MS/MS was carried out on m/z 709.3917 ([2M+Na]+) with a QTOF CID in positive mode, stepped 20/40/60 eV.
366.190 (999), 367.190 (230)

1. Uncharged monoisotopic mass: 343.2008
2. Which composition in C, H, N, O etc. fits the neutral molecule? C18H25N5O2
3. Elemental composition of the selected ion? C36H50N10NaO4+
4. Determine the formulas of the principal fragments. 366.190 C18H25N5NaO2+
